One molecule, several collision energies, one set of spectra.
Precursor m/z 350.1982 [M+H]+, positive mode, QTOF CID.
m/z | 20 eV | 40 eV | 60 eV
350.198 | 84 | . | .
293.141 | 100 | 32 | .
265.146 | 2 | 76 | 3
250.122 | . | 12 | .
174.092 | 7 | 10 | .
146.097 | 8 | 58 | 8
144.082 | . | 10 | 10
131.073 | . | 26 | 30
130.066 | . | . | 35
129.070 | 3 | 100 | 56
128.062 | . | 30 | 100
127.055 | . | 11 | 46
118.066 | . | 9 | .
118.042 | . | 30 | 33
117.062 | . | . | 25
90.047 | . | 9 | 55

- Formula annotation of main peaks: 293.141 C17H17N4O+, 265.146 C16H17N4+, 146.097 C10H12N+, 144.082 C10H10N+, 131.073 C9H9N+, 130.066 C9H8N+, 90.047 C7H6+
- Write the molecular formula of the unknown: C20H23N5O
- Resolved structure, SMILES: CCc1nnc(NCc2ccc(C(=O)NC3CC3)cc2)c(C#N)c1CC
